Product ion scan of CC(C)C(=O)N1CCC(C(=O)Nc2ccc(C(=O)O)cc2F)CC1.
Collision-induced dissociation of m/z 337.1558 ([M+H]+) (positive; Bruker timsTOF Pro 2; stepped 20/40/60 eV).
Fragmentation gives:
(84.0818 20),(94.0662 7),(112.0763 100),(138.0355 16),(182.1183 5),(267.1147 83),(337.1561 82)
Ion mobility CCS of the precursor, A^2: 184.9
